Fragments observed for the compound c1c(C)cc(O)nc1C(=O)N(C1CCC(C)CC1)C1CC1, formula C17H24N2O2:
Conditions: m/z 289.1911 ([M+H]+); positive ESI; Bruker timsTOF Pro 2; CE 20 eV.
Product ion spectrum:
strong (>30%): 136.0399 193.0978
medium (5-30%): 108.0449 175.0870 176.0709 289.1915
weak (<5%): 97.1014
Ion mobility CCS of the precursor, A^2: 171.8
